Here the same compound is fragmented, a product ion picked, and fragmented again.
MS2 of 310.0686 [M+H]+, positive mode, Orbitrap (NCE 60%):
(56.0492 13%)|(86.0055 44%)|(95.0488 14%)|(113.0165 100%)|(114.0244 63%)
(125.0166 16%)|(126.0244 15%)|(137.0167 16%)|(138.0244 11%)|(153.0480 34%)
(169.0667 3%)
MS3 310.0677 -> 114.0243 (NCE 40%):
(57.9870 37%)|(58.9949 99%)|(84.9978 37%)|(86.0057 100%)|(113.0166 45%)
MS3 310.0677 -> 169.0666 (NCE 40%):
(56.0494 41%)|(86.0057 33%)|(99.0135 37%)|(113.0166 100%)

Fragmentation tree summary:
C13H16N3O2S2+ -(C9H10NO2S)-> C4H6N2S+
C13H16N3O2S2+ -(C6H5O2S)-> C7H11N3S+
Question: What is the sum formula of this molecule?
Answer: C13H15N3O2S2
Question: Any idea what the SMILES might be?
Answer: O=S(=O)(NC1CCN(c2nccs2)C1)c1ccccc1
